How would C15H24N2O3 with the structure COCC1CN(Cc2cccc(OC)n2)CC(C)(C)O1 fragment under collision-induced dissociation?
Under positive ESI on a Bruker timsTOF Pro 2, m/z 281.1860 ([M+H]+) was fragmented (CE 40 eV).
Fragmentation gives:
**>30%** 84.082, 122.061
**5-30%** 77.039, 79.055, 94.066, 151.087, 162.081, 177.103
CCS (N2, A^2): 165.6
